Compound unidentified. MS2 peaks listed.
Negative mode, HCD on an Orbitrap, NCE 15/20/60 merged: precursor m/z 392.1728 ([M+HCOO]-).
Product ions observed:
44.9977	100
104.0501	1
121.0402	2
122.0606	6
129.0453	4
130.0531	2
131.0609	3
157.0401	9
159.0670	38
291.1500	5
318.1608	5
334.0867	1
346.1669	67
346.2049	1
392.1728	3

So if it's [M+HCOO]-, the molecule itself is 392.1728 - 44.9982 = 347.1746 Da.
Accurate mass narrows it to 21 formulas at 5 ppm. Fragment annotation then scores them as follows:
C20H21N5O 0.0 ppm, 99%
C12H25N7O3S +1.8 ppm, 99%
C17H22FN5O2 -3.3 ppm, 99%
C15H21F4N5 +3.7 ppm, 95%
Result: C20H21N5O (0.0 ppm, RDBE 13). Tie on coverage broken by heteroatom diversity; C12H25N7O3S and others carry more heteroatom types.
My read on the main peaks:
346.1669 C20H20N5O-, loss of formic acid from the adduct (CH2O2)
159.0670 C8H7N4-, loss of C13H15NO3
122.0606 C7H8NO-, loss of C14H14N4O2
Substructure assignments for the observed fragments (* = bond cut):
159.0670 *Cc1ccc(-n2cnnn2)cc1
122.0606 *CC(=O)NC1CC(*)(C)C1
Formula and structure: C20H21N5O; CC1(c2ccccc2)CC(NC(=O)Cc2ccc(-n3cnnn3)cc2)C1
Closely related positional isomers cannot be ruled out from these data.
